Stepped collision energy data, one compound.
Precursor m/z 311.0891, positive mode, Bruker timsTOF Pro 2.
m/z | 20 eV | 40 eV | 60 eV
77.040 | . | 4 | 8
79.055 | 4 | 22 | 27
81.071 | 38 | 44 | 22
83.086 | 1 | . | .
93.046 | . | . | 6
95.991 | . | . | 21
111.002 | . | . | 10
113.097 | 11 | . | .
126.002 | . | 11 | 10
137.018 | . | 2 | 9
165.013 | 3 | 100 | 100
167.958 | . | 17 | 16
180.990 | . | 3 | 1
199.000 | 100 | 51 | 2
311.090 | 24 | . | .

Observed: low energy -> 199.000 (C7H7N2OS2+) base peak; high energy -> 165.013 (C7H5N2OS+) base peak.
- Ion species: [M+H]+
- what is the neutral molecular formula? C14H18N2O2S2
- What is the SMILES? COCC1(CSc2nc3ccsc3c(=O)n2C)CCC1
